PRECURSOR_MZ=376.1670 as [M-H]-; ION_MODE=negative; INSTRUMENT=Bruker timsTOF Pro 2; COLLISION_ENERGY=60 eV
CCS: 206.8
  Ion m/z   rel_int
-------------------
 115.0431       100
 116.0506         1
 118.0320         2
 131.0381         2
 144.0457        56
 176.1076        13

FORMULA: C22H23N3O3
GROUPS: amide; benzene ring
SMILES: CCN(CC)C(=O)c1ccc(CNC(=O)c2ccc(-c3cnco3)cc2)cc1
